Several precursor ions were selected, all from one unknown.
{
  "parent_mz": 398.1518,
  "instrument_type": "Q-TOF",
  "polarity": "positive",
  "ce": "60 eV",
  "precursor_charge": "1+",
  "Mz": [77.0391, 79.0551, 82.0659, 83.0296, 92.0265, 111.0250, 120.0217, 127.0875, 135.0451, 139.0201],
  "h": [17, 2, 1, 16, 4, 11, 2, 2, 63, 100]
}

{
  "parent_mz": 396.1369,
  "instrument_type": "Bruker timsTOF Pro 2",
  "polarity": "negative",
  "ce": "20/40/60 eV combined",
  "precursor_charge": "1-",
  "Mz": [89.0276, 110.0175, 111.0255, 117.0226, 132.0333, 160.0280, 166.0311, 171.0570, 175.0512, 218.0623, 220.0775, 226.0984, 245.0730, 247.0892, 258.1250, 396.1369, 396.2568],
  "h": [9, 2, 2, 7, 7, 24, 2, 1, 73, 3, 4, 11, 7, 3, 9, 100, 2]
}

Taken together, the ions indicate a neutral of 397.1445 from 398.1518 as [M+H]+; 397.1442 from 396.1369 as [M-H]-.
Question: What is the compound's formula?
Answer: C21H20FN3O4
Question: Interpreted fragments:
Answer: from the [M-H]- precursor, 258.1250 C14H16N3O2-; 226.0984 C13H12N3O-; 175.0512 C9H7N2O2-; 160.0280 C8H4N2O2-; 89.0276 C6H3N-
Question: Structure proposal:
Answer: COc1ccccc1-c1nc(C2CCN(C(=O)c3ccc(O)cc3F)CC2)no1
